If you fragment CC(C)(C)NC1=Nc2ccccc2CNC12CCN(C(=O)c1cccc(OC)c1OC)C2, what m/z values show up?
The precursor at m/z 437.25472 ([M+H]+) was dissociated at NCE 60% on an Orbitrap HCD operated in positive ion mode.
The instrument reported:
106.06484 999
165.05458 491
133.07584 94
122.03591 25
